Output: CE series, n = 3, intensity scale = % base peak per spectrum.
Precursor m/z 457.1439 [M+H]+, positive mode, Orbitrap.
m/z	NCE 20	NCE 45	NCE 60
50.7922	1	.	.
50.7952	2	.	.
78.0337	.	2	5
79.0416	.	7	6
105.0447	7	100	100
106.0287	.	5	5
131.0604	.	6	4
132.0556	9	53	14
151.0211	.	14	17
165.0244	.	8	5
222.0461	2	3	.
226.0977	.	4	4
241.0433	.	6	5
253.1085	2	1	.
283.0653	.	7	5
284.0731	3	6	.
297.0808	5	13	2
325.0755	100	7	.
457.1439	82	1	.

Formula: C24H20N6O2S
Class: Organoheterocyclic compounds > Azoles > Oxadiazoles
Smiles: c1cc(OC)ccc1-n1c(SCc2nc(-c3ccc(C)cc3)no2)nnc1-c1ccncc1
Name: JW74
